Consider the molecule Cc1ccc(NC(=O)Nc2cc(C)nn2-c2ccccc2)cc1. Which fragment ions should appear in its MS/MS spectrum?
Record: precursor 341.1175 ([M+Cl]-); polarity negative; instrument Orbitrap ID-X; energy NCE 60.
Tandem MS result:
mass=65.0143;height=127, mass=92.0507;height=48, mass=106.0663;height=999,
mass=172.0884;height=973
